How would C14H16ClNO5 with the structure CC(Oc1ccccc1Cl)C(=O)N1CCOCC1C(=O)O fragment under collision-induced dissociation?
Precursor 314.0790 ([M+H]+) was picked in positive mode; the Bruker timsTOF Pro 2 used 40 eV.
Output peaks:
155.026 / 999 = C8H8ClO+
91.055 / 492 = C7H7+
86.060 / 234 = C4H8NO+
120.057 / 187
137.016 / 153 = C8H6Cl+
132.068 / 103
111.000 / 72 = C6H4Cl+
112.077 / 68 = C6H10NO+
